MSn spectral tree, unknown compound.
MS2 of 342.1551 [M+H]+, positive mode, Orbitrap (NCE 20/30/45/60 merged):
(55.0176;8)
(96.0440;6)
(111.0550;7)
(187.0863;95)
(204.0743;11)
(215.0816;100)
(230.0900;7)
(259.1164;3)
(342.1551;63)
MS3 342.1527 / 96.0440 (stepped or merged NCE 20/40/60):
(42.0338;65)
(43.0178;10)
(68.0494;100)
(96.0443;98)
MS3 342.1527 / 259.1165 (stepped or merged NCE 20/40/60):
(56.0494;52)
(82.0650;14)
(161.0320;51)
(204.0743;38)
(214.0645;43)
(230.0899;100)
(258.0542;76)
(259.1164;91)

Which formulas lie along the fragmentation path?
C17H20N5O3+, minus C12H14N4O2 gives C5H6NO+
{"formula": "C17H19N5O3", "smiles": "C(Cc1nc(C)no1)NC(=O)CCCc1nc(=O)c2ccccc2[nH]1"}
